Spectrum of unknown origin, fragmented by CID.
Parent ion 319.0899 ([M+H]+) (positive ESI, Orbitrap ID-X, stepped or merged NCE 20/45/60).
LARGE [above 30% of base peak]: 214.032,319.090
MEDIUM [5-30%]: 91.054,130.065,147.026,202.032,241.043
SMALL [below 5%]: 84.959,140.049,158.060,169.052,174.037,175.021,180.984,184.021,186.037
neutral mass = 318.0827
fragments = 241.043 C13H9N2OS+, 91.054 C7H7+
diagnostic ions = 91.054 = benzyl/tropylium
formula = C19H14N2OS
rdbe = 14
smiles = O=c1[nH]c(Cc2ccccc2)nc2scc(-c3ccccc3)c12
